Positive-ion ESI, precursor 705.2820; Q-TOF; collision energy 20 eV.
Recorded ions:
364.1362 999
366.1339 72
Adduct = [2M+Na]+
Formula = C17H24FNO3S
